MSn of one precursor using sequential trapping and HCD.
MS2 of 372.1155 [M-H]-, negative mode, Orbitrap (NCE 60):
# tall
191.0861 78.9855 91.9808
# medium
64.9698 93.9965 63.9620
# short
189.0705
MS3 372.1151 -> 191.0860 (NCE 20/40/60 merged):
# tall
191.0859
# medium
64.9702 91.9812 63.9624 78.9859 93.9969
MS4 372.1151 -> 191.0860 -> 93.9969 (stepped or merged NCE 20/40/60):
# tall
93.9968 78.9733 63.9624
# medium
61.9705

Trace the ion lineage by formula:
C16H23ClN3O3S- -(C9H8ClNO)-> C7H15N2O2S- -(C6H11N)-> CH4NO2S-
Formula: C16H24ClN3O3S
Smiles: CS(=O)(=O)NCC1CCCCN1C(=O)NCCc1ccc(Cl)cc1
